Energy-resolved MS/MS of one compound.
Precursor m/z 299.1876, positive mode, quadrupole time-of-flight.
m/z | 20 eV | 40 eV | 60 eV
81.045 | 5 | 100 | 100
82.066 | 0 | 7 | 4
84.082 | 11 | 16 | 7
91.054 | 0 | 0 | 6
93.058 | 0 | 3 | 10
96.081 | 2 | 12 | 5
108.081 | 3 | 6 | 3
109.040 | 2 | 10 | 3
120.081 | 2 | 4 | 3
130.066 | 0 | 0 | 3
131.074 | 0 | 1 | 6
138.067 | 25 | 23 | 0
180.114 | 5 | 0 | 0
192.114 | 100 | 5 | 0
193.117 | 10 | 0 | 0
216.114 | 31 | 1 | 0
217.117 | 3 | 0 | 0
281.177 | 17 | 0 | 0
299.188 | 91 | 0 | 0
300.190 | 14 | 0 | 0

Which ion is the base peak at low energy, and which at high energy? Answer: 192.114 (C10H14N3O+) and 81.045 (C4H5N2+), respectively.
ADDUCT: [M+H]+
FORMULA: C17H22N4O
SMILES: Cc1cccc(NC2CCN(C(=O)Cn3cccn3)CC2)c1
